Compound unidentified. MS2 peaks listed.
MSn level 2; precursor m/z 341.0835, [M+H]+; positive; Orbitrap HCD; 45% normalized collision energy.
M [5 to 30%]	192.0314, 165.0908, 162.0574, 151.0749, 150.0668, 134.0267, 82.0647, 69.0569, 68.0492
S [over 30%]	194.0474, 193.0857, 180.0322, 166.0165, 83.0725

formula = C14H17ClN4O2S
smiles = O=S(=O)(C1CC1)N1CCCN(c2ncc(C#N)cc2Cl)CC1
name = 5-chloro-6-[4-(cyclopropanesulfonyl)-1,4-diazepan-1-yl]pyridine-3-carbonitrile
